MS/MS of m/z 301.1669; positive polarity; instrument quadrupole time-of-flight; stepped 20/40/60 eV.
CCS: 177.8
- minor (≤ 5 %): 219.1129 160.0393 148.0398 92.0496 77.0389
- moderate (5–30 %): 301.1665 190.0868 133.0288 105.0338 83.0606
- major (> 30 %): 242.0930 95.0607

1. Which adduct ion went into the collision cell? [M+H]+
2. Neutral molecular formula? C16H20N4O2
3. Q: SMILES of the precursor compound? CCCNC(=O)c1cccc(C(=O)NCc2cnn(C)c2)c1
